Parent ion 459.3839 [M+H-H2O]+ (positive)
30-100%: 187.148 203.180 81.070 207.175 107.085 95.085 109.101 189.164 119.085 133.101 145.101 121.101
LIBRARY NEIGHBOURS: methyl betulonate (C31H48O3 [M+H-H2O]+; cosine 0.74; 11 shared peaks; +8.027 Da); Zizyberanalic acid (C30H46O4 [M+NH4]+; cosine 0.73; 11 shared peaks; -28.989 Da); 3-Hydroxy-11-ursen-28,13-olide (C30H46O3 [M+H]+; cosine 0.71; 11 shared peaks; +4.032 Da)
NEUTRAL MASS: 476.3866
CANDIDATE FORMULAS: C30H52O4 (+1.3 ppm), C28H57FS2 (-2.9 ppm), C31H53FS (+4.2 ppm); 12 CHNOPSFCl formulas within 5 ppm
FORMULA: C30H52O4
CLASS: Prenol lipids / Triterpenoids
SMILES: CC(C)=CCCC(C)(O)C1CCC2(C)C1C(O)CC1C3(C)CCC(O)C(C)(C)C3C(O)CC12C
NAME: Protopanaxatriol
MAIN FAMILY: Araliaceae
INSTRUMENT: Orbitrap ID-X, MSn scans merged into one pseudo-MS2
COLLISION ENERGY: NCE 20/30/40/60 merged
